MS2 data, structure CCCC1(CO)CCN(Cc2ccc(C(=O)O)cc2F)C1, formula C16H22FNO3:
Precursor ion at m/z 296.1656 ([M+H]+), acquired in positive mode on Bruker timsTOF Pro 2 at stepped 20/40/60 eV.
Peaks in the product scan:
BIG PEAKS	125.0406 [C7H6FO+] 153.0356 [C8H6FO2+] 296.1662 [C16H23FNO3+]
MID-SIZE PEAKS	77.0389 [C6H5+]
SMALL PEAKS	95.0298 [C6H4F+] 97.0453 [C6H6F+] 112.1129 [C7H14N+] 142.1235 [C8H16NO+] 278.1550 [C16H21FNO2+]
